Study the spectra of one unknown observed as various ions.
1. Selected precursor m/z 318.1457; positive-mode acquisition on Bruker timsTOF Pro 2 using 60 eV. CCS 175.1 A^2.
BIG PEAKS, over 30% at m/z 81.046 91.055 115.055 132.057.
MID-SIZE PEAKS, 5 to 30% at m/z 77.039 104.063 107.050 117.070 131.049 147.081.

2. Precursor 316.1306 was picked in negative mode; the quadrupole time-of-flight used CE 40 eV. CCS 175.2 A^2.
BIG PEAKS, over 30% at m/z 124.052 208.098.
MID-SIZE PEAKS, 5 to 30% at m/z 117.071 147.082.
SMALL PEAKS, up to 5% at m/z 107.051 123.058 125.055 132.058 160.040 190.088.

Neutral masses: 317.1384 from 318.1457 as [M+H]+; 317.1379 from 316.1306 as [M-H]-.
FORMULA	C16H19N3O4
FRAGMENTS	from the [M+H]+ precursor, 132.057 C7H6N3+, 115.055 C9H7+, 107.050 C7H7O+, 91.055 C7H7+, 81.046 C4H5N2+
SMILES	COc1cccc(C(C)(CC(=O)O)NC(=O)Cn2cccn2)c1
NAME	3-(3-methoxyphenyl)-3-[2-(1H-pyrazol-1-yl)acetamido]butanoic acid
